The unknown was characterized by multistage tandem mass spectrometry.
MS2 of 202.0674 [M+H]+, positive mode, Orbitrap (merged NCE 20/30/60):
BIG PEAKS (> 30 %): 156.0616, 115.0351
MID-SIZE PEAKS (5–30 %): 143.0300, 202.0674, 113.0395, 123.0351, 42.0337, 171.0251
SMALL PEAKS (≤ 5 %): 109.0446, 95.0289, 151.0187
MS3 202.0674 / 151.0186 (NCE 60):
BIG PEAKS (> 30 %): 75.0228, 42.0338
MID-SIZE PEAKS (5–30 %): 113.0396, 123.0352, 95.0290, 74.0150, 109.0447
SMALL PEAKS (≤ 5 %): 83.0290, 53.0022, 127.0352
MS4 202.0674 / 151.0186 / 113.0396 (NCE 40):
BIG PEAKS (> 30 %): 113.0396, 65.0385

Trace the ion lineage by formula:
C9H10F2NO2+, minus CH6FN gives C8H4FO2+
What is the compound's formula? C9H9F2NO2
What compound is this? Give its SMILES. CNC(C(=O)O)c1cc(F)ccc1F
